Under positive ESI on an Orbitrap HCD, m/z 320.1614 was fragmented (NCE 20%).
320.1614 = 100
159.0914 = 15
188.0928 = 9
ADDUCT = [M+H]+
FORMULA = C17H17N7
FRAGMENTS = 188.0928 C9H10N5+, 159.0914 C10H11N2+
SMILES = Cc1cc(N2CC(n3c(C)nc4ccccc43)C2)n2ncnc2n1
